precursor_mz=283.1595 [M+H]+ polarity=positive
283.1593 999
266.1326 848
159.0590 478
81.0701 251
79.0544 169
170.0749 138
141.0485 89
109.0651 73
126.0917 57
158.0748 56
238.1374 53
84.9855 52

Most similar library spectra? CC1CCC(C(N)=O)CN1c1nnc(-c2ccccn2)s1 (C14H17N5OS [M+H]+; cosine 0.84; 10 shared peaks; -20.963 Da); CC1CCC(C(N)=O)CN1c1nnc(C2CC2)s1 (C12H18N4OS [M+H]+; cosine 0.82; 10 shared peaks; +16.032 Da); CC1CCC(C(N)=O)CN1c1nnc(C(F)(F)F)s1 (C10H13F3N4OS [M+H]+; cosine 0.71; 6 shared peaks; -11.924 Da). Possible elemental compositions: C13H22N4OS (+2.8 ppm), C12H26O5S (+7.5 ppm), C15H20F2N2O (-7.6 ppm), C14H23N2O2P (+8.9 ppm), C10H26N4OS2 (-9.1 ppm); 17 CHNOPSFCl formulas within 10 ppm. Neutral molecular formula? C13H22N4OS. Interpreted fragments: 266.1326 C13H20N3OS+, 170.0749 C7H12N3S+, 158.0748 C6H12N3S+, 141.0485 C6H9N2S+, 126.0917 C7H12NO+, 109.0651 C7H9O+, 81.0701 C6H9+, 79.0544 C6H7+. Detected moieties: amide; piperidine. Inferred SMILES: CC1CCC(C(N)=O)CN1c1nnc(C(C)(C)C)s1. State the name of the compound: 1-(5-tert-butyl-1,3,4-thiadiazol-2-yl)-6-methylpiperidine-3-carboxamide. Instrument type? Bruker timsTOF Pro 2. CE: 20/40/60 eV combined. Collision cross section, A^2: 166.4.
